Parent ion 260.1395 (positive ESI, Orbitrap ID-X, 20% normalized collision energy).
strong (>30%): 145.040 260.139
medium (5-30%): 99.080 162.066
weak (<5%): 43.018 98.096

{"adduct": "[M+H]+", "formula": "C14H17N3O2", "rdbe": "8", "smiles": "CC1OCCC1(C)NC(=O)c1cccc2[nH]ncc12"}
